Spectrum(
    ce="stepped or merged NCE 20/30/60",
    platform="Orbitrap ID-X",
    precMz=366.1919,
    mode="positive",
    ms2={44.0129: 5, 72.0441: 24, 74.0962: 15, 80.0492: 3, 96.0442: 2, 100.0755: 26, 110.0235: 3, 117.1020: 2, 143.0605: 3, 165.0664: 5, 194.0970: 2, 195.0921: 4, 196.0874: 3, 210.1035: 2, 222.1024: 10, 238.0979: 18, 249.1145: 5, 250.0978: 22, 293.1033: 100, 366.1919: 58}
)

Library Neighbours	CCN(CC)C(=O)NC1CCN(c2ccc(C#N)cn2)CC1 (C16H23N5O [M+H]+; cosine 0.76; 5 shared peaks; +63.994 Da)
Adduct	[M+H]+
Neutral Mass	365.1852
Formula	C20H23N5O2
Fragments	293.1033 C16H13N4O2+, 250.0978 C15H12N3O+, 249.1145 C15H13N4+, 238.0979 C14H12N3O+, 222.1024 C14H12N3+, 100.0755 C5H10NO+, 74.0962 C4H12N+, 72.0441 C3H6NO+
Name	N,N-diethyl-9-oxo-2-phenyl-1,5,6,9-tetrahydropyrazolo[1,5-a]pyrido[4,3-d]pyrimidine-7(8H)-carboxamide
Smiles	CCN(CC)C(=O)N1CCc2nc3cc(-c4ccccc4)[nH]n3c(=O)c2C1
